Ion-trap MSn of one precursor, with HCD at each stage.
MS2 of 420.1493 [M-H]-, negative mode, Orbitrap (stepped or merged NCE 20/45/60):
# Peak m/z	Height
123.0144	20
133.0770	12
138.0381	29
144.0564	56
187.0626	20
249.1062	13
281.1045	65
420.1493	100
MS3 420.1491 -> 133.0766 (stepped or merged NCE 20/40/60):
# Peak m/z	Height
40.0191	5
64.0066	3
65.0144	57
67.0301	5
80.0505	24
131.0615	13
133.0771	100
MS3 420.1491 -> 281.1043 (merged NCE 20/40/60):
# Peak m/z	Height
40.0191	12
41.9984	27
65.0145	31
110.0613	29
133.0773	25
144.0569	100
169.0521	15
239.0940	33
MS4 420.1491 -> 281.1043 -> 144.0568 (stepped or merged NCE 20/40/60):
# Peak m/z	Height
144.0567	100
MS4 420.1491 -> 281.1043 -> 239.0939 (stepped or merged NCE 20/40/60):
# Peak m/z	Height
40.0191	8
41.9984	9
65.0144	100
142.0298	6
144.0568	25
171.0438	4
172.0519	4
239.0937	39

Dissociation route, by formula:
C22H22N5O2S- -(C7H9NS)-> C15H13N4O2- -(C7H7NO2)-> C8H6N3-
C22H22N5O2S- -(C7H9NS)-> C15H13N4O2- -(C2H2O)-> C13H11N4O-
Formula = C22H23N5O2S
Smiles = CSc1cccc(NC(=O)C2CCN(C(=O)c3cc(-c4ccncc4)n[nH]3)CC2)c1
Name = N-[3-(METHYLSULFANYL)PHENYL]-1-[5-(PYRIDIN-4-YL)-1H-PYRAZOLE-3-CARBONYL]PIPERIDINE-4-CARBOXAMIDE
